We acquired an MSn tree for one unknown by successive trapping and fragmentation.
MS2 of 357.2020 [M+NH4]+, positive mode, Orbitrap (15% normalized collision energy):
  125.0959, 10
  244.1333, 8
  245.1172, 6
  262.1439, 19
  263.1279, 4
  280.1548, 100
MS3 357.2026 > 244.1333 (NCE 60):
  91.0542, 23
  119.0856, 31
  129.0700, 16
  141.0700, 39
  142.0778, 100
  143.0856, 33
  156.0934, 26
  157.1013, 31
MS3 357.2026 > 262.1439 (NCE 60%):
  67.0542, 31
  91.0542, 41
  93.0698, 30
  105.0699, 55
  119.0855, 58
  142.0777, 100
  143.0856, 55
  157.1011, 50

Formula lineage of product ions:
C17H29N2O6+ -(C2H11NO4)-> C15H18NO2+
C17H29N2O6+ -(C2H9NO3)-> C15H20NO3+
Question: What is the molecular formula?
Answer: C17H25NO6
Question: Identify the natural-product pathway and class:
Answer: Alkaloids; Lysine alkaloids
Question: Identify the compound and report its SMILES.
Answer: CC(=O)OC1(C)CC(C)C(=O)C(C(O)CC2CC(=O)NC(=O)C2)C1
Question: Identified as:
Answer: Acetoxycycloheximide
